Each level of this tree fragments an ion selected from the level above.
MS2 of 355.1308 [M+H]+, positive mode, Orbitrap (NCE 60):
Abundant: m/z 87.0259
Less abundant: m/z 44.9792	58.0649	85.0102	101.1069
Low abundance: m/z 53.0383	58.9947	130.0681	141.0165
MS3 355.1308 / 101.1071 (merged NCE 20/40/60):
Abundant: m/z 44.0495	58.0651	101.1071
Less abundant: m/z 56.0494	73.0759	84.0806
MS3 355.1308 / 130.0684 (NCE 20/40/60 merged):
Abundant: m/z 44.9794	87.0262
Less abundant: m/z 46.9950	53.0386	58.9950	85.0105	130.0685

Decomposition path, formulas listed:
C17H24FN2OS2+, minus C12H11FOS2 gives C5H13N2+
C17H24FN2OS2+, minus C11H12FNOS gives C6H12NS+
1. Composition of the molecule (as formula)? C17H23FN2OS2
2. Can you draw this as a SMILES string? S1CCC(N2CCCN(C(=O)CSc3ccc(F)cc3)CC2)C1
